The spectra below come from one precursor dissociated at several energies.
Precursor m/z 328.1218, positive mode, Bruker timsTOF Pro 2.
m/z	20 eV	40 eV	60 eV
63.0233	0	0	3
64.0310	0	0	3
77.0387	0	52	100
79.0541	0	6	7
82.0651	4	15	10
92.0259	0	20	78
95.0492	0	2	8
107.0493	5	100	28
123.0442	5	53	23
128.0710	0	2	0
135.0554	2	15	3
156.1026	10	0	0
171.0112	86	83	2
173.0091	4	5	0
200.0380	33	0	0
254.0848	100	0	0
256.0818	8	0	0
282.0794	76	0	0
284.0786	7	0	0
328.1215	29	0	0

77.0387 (C6H5+) becomes the base peak at high energy, while 254.0848 (C12H16NO3S+) holds that role at low energy.
Q: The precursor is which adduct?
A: [M+H]+
Q: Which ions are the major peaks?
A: 282.0794 C13H16NO4S+; 254.0848 C12H16NO3S+; 200.0380 C8H10NO3S+; 171.0112 C7H7O3S+; 123.0442 C7H7O2+; 107.0493 C7H7O+; 92.0259 C6H4O+; 82.0651 C5H8N+
Q: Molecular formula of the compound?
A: C15H21NO5S
Q: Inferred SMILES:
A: CCOC(=O)C1CCN(S(=O)(=O)c2ccc(OC)cc2)CC1
